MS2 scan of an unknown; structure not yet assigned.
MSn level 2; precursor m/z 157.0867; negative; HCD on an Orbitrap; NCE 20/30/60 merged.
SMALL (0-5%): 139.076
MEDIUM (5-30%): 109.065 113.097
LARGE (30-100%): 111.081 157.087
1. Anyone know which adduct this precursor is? [M-H]-
2. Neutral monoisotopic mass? 158.0943
3. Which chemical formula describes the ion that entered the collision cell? C8H13O3-
4. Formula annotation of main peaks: 139.076 C8H11O2-, 113.097 C7H13O-, 111.081 C7H11O-, 109.065 C7H9O-
5. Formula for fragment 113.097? C7H13O-
6. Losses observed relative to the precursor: H2O (water) to 139.076, CO2 (carbon dioxide) to 113.097, CH2O2 (formic acid (or H2O + CO)) to 111.081
7. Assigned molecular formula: C8H14O3
8. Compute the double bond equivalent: 2
9. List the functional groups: carboxylic acid, alcohol
10. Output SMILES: O=C(O)CC1CCCCC1O
